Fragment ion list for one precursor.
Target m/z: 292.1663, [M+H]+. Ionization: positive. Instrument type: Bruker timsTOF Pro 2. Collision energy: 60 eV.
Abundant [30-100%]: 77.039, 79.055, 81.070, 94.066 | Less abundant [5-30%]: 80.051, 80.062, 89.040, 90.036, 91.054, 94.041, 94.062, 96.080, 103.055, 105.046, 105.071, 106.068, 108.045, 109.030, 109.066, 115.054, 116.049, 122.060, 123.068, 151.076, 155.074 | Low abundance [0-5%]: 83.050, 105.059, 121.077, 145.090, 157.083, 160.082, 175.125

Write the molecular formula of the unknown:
C15H21N3O3
Structure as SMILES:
CC(=O)NC(C)(C)c1noc(-c2cc(C(C)C)oc2C)n1
